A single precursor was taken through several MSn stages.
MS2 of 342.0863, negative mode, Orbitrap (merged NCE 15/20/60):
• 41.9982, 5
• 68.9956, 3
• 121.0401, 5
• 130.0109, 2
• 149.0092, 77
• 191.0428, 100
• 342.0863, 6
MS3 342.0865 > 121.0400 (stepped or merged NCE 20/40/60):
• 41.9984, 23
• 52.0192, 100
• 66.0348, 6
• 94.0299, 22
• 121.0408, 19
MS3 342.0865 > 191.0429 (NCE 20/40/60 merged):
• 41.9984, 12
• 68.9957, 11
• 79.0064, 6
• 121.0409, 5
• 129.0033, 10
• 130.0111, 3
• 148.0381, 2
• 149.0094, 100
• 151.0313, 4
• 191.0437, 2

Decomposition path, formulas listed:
C15H12F4N3O2- -(C9H7F4NO)-> C6H5N2O-
Adduct	[M-H]-
Formula	C15H13F4N3O2
Smiles	n1c(C(F)(F)F)ccc(=O)n1C(C)C(=O)Nc1cc(F)ccc1C
